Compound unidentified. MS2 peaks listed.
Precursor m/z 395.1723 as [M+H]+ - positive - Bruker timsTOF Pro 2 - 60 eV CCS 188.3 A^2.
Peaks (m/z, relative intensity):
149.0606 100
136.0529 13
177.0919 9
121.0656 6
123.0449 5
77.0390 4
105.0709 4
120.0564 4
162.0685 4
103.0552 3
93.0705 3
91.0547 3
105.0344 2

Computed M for [M+H]+: 395.1723 - 1.0073 = 394.1650
Formula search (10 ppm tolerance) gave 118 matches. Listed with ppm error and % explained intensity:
C18H23FN4O5 -0.6 ppm, 100%
C14H22N10O2S +0.6 ppm, 100%
C18H31FO4S2 +0.6 ppm, 100%
C21H22N4O4 +2.3 ppm, 100%
C17H27FO9 +2.8 ppm, 100%
Tie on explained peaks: C21H22N4O4 vs C17H27FO9. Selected C21H22N4O4 at +2.3 ppm, RDBE 13.
The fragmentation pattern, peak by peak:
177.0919 C11H13O2+, loss of C10H10N4O2
149.0606 C9H9O2+, loss of C12H14N4O2
123.0449 C7H7O2+, loss of C14H16N4O2
121.0656 C8H9O+, loss of C13H14N4O3
120.0564 C6H6N3+, loss of C15H17NO4
105.0709 C8H9+, loss of C13H14N4O4
77.0390 C6H5+, loss of C15H18N4O4; phenyl
The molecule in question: N-[1-(2,3-dihydro-1,4-benzodioxin-6-yl)propyl]-3-[3-(pyridin-2-yl)-1,2,4-oxadiazol-5-yl]propanamide (C21H22N4O4), SMILES CCC(NC(=O)CCc1nc(-c2ccccn2)no1)c1ccc2c(c1)OCCO2.
